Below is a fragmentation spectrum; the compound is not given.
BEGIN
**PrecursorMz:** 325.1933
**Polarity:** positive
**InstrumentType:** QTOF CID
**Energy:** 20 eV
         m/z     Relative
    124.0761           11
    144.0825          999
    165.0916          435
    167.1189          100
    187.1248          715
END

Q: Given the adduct [M+H]+, what is the neutral mass? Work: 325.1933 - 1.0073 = 324.1860 Da.
Taking C17H25FN2O3 from the 29 candidates at 10 ppm (+3.4 ppm error, RDBE 6).
Taking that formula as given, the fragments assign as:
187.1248 C9H16FN2O+, loss of C8H10O2
144.0825 C7H11FNO+, loss of C10H15NO2
Substructures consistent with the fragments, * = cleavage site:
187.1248 *C(C)NC(=O)N1CCCC(C)(F)C1
144.0825 *C(=O)N1CCCC(C)(F)C1
We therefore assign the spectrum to COc1ccc(C(C)NC(=O)N2CCCC(C)(F)C2)c(OC)c1, a compound of formula C17H25FN2O3.
